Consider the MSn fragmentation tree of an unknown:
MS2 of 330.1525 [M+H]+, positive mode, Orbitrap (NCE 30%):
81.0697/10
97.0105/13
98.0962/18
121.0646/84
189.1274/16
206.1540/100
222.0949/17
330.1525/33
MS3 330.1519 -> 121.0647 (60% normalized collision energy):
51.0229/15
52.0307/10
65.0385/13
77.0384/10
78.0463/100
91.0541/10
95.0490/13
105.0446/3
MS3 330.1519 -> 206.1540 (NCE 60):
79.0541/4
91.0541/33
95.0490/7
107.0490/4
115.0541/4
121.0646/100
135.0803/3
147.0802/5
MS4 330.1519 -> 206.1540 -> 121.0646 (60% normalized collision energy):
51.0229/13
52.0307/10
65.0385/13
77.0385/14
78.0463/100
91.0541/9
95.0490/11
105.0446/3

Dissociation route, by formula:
C19H24NO2S+ -(C11H15NOS)-> C8H9O+
C19H24NO2S+ -(C6H4OS)-> C13H20NO+ -(C5H11N)-> C8H9O+
What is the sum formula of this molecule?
C19H23NO2S
Canonical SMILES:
COc1ccc(C2CCCCN(C(=O)Cc3ccsc3)C2)cc1
